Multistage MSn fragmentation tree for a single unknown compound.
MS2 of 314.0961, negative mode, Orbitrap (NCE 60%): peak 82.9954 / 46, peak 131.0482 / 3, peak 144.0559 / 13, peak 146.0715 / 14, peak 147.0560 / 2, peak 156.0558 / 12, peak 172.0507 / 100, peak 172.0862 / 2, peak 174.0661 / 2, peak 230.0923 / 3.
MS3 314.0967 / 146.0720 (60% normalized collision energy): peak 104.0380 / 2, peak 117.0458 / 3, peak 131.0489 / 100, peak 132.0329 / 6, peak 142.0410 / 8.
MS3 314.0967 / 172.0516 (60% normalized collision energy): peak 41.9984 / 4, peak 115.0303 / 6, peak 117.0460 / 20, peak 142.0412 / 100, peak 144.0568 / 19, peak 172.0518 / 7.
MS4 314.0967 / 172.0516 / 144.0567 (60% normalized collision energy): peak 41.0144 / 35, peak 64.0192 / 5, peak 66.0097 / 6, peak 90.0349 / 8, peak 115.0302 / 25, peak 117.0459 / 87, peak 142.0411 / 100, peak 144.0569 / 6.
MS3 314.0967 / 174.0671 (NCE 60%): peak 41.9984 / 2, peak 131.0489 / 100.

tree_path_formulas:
C16H16N3O2S-, minus C8H8O2S gives C8H8N3-
C16H16N3O2S-, minus C7H10OS gives C9H6N3O-, minus CO gives C8H6N3-
C16H16N3O2S-, minus C7H8OS gives C9H8N3O-
What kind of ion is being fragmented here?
[M-H]-
MolecularFormula:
C16H17N3O2S
In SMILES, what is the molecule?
O=C(Cn1c(NCCCO)nc2ccccc21)c1cccs1
